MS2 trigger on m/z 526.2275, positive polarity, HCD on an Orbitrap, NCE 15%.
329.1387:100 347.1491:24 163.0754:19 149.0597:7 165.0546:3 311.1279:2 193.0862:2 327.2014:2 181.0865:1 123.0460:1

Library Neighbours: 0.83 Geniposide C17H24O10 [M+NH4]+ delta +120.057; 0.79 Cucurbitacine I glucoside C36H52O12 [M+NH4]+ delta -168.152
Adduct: [M+NH4]+
Neutral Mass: 508.1945
Formula: C25H32O11
Fragments: 347.1491 C19H23O6+, 329.1387 C19H21O5+, 165.0546 C9H9O3+, 163.0754 C10H11O2+, 149.0597 C9H9O2+
Np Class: Shikimates and Phenylpropanoids / Diarylheptanoids / Linear diarylheptanoids
Smiles: O=C(CCc1ccc(O)c(O)c1)CC(CCc1ccc(O)c(O)c1)OC1OC(CO)C(O)C(O)C1O
Name: Hirsutanonol5-O-glucoside
Main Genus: Alnus
